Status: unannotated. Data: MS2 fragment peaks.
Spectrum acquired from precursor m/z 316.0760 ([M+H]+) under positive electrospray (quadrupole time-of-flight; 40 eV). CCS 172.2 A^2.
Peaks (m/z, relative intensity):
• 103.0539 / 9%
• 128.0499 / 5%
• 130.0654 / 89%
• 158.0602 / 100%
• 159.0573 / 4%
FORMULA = C15H13N3O3S
SMILES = Cn1ccc2c(C(=O)NCc3nc(C(=O)O)cs3)cccc21
